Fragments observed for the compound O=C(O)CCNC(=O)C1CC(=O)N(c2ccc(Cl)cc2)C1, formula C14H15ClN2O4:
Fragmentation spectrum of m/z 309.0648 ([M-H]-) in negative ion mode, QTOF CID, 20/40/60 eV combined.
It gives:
98.024 <100>; 110.024 <59>; 126.011 <15>; 170.045 <20>; 182.045 <52>; 237.044 <9>; 309.065 <16>
